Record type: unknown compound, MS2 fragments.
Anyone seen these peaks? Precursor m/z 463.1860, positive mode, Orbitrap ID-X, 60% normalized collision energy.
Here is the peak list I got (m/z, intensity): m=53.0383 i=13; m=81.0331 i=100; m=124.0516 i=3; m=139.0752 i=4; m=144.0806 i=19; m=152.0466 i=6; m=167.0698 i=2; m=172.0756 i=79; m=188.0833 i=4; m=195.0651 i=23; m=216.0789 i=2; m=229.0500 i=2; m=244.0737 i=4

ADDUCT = [M+H]+
NEUTRAL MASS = 462.1791
PRECURSOR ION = C26H27N2O6+
FRAGMENTS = 195.0651 C10H11O4+, 172.0756 C11H10NO+, 81.0331 C5H5O+
FORMULA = C26H26N2O6
RDBE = 15
GROUPS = amide, methoxy, benzene ring, pyridine, furan
SMILES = COc1cc(C(=O)N(Cc2ccco2)Cc2cc3ccc(C)cc3[nH]c2=O)cc(OC)c1OC
NAME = N-(2-furylmethyl)-N-[(2-hydroxy-7-methyl-3-quinolinyl)methyl]-3,4,5-trimethoxybenzamide
